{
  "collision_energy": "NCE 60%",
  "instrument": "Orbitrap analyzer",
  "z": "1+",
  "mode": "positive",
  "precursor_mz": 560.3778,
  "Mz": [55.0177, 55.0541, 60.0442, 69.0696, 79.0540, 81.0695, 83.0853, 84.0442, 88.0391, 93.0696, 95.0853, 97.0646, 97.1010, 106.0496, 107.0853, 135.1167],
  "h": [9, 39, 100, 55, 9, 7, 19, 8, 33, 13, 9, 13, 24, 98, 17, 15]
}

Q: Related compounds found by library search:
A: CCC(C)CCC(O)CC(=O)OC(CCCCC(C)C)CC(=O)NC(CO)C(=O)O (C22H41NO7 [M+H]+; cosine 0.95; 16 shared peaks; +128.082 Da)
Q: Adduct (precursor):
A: [M+H]+
Q: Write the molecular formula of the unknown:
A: C29H53NO9
Q: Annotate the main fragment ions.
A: 106.0496 C3H8NO3+, 69.0696 C5H9+, 60.0442 C2H6NO+
Q: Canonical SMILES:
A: C(CC(C)C)C(CC(=O)OC(CCCCC(C)C)CC(=O)NC(CO)C(=O)O)OC(=O)CC(O)CCC(C)C
Q: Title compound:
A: 3-hydroxy-2-[3-[3-(3-hydroxy-6-methylheptanoyl)oxy-6-methylheptanoyl]oxy-8-methylnonanoyl]amino]propanoic acid
